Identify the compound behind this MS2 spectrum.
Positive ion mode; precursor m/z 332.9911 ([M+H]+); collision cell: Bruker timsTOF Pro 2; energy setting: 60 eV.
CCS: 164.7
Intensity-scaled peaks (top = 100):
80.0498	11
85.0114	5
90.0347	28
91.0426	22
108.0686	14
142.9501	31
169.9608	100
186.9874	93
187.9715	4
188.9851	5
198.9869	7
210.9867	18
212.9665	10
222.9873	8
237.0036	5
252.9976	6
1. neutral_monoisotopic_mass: 331.9830
2. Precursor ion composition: C11H14BrN2O3S+
3. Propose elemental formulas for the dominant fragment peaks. 186.9874 C6H8BrN2+, 169.9608 C6H5BrN+, 90.0347 C6H4N+
4. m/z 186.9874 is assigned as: C6H8BrN2+
5. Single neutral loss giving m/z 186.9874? C5H6O3S
6. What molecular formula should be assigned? C11H13BrN2O3S
7. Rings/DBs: 6
8. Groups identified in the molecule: amide; pyridine; aryl bromide
9. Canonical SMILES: Cc1cc(NC(=O)C2CCS(=O)(=O)C2)ncc1Br
